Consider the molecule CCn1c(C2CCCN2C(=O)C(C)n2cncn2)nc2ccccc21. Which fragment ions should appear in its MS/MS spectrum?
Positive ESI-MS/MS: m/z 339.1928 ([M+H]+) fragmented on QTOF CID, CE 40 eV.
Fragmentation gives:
339.194,4 <C18H23N6O+> / 270.161,8 <C16H20N3O+> / 226.135,5 <C14H16N3+> / 199.124,100 <C13H15N2+> / 184.101,5 <C12H12N2+> / 173.108,5 <C11H13N2+> / 171.093,13 <C11H11N2+> / 147.093,8 <C9H11N2+>
